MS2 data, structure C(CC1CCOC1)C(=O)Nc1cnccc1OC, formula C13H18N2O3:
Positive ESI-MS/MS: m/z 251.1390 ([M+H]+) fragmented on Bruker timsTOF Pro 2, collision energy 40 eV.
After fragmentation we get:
>30%: 125.0714	110.0478 | 5-30%: 123.0555	83.0496 | <5%: 151.0503	83.0370	81.0704	79.0547
